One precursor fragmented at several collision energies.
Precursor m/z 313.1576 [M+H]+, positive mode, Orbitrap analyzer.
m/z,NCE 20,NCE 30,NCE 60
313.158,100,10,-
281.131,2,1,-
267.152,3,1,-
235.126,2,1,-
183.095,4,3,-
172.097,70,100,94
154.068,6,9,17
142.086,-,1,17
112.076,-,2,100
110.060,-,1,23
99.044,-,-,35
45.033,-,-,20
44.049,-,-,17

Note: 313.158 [C15H25N2O3S+] is the top peak at low CE, replaced by 112.076 [C6H10NO+] once the energy is high.
1. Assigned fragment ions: 172.097 C8H14NO3+, 154.068 C8H12NS+, 142.086 C7H12NO2+, 112.076 C6H10NO+, 110.060 C6H8NO+, 99.044 C5H7O2+, 45.033 C2H5O+, 44.049 C2H6N+
2. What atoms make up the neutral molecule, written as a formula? C15H24N2O3S
3. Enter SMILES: C1(OC)(C(=O)O)CCN(Cc2nc(C(C)(C)C)cs2)CC1
